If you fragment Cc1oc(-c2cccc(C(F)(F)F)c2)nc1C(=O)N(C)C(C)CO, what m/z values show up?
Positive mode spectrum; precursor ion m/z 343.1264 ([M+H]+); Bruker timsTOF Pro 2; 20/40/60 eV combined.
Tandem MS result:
{72.0812, 35%} = C4H10N+
{134.0410, 3%}
{157.0269, 9%}
{184.0379, 100%} = C9H5F3N+
{212.0327, 19%} = C10H5F3NO+
{226.0487, 4%}
{254.0431, 61%} = C12H7F3NO2+
{267.0744, 2%} = C13H10F3N2O+
{285.0854, 17%} = C13H12F3N2O2+
{325.1160, 8%} = C16H16F3N2O2+
{343.1270, 20%} = C16H18F3N2O3+
